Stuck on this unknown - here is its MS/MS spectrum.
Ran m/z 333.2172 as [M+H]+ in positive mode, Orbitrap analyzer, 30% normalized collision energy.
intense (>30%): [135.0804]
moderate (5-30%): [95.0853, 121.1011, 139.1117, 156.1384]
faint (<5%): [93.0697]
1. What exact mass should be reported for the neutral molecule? 332.2100
2. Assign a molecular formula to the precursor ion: C19H29N2O3+
3. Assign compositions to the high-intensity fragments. 156.1384 C9H18NO+; 135.0804 C9H11O+; 95.0853 C7H11+
4. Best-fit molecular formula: C19H28N2O3
5. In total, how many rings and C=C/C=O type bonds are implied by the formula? 7
6. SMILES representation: COc1cc(CNC(=O)NC2CCCC23CCOCC3)ccc1C
